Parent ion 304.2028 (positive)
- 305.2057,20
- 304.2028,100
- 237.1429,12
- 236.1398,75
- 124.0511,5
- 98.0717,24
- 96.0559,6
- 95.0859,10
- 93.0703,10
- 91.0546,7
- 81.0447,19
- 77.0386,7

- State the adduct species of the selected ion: [M+H]+
- Which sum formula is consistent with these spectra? C17H25N3O2
- Precursor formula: C17H26N3O2+
- In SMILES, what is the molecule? Cc1c(NC(=O)CC2CC3CCC2O3)cnn1C1CCCC1
- MS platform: Bruker timsTOF Pro 2
- Which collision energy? 20/40/60 eV combined
- Collision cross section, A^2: 184.1
